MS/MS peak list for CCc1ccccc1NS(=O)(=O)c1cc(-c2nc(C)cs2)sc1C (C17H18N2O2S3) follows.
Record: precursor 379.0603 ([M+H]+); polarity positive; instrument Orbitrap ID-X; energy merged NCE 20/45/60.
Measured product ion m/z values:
mz = np.array([379.0599,195.0169,121.0882,179.9935,194.0091,106.0648,149.0291,150.0369])
y = np.array([100,53,26,25,24,19,18,9])
